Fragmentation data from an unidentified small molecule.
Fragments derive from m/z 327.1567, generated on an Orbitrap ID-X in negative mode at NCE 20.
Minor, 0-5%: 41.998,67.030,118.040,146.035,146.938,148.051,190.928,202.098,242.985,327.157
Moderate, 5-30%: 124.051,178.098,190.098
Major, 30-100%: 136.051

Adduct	[M-H]-
Neutral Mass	328.1648
Precursor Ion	C16H19N6O2-
Formula	C16H20N6O2
Rdbe	10
Groups	amide, pyridine, piperidine, pyrazole
Smiles	CNC(=O)c1ccn(C2CCCN(c3ccncc3C(N)=O)C2)n1
